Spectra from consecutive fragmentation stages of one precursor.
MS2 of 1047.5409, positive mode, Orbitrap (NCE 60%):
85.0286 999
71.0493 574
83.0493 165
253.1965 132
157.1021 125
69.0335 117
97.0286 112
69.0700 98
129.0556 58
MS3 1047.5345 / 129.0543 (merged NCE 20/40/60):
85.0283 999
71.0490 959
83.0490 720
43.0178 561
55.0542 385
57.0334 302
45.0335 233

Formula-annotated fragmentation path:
C51H83O22+, minus C45H74O19 gives C6H9O3+
adduct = [M+H]+
formula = C51H82O22
class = Steroids and steroid derivatives
name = Zingiberen newsaponin
smiles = CC1CCC2(OC1)OC1CC3C4CC=C5CC(OC6OC(CO)C(OC7OC(CO)C(O)C(OC8OC(CO)C(O)C(O)C8O)C7O)C(O)C6OC6OC(C)C(O)C(O)C6O)CCC5(C)C4CCC3(C)C1C2C
